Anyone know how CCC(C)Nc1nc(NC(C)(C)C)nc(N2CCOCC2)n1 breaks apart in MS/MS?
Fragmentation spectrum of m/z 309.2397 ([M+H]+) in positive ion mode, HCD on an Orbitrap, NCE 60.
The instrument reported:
44.0495	41
57.0698	121
60.0556	35
69.0446	36
85.0508	158
86.0712	37
110.0461	22
111.0665	313
113.0709	27
153.0883	999
179.1040	29
197.1145	894
253.1770	53
